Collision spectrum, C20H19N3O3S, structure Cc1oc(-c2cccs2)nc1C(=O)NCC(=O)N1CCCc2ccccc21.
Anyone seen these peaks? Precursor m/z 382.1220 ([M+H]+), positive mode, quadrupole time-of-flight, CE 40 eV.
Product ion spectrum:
mz,intensity
122.006,5
134.097,7
164.016,8
192.012,100
210.023,3
221.038,10
CCS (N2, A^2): 268.3
